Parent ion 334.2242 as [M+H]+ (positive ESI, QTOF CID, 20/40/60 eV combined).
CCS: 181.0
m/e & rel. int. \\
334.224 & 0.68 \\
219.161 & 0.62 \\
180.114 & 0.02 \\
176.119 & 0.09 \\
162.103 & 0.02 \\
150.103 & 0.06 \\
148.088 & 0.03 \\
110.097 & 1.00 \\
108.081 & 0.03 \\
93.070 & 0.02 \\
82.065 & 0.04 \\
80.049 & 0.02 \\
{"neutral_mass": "333.2165", "candidate_formulas": "C17H27N5O2 (+1.3 ppm), C15H32N3O3P (-3.6 ppm), C15H26F3N5 (+8.7 ppm); 12 CHNOPSFCl formulas within 10 ppm", "formula": "C17H27N5O2", "groups": "amide; tertiary amine; piperidine; morpholine", "name": "1-(morpholin-4-yl)-2-(4-{5H,6H,7H-pyrrolo[2,1-c][1,2,4]triazol-3-yl}piperidin-1-yl)propan-1-one", "smiles": "CC(C(=O)N1CCOCC1)N1CCC(c2nnc3n2CCC3)CC1"}
